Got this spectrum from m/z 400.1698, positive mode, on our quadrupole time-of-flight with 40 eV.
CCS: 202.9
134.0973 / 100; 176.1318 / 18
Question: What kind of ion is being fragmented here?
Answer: [M+H]+
Question: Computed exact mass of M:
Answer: 399.1617
Question: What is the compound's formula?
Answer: C21H25N3O3S
Question: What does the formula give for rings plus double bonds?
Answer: 11
Question: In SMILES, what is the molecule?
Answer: Cc1cccc(N2CCN(S(=O)(=O)c3ccc4c(c3)CCCC(=O)N4)CC2)c1
Question: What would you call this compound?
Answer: 7-{[4-(3-methylphenyl)piperazin-1-yl]sulfonyl}-2,3,4,5-tetrahydro-1H-1-benzazepin-2-one
